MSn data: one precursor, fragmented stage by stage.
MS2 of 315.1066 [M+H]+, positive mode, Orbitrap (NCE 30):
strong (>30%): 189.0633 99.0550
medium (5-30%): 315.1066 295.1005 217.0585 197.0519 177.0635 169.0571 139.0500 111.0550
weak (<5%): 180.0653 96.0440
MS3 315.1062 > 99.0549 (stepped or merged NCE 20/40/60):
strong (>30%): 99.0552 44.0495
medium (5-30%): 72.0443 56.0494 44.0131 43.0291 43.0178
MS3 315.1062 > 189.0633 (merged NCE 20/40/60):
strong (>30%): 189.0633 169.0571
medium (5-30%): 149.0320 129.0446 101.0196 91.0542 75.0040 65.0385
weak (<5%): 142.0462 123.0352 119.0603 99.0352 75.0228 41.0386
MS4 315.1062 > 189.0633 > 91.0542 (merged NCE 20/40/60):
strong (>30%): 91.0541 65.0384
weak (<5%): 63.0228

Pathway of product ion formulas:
C13H14F3N4O2+ -(C9H7F3N2O)-> C4H7N2O+
C13H14F3N4O2+ -(C5H6N2O2)-> C8H8F3N2+
Which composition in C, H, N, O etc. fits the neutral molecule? C13H13F3N4O2. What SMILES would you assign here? Cc1cc(NC(=O)Cn2nc(C(F)(F)F)cc2C2CC2)no1.
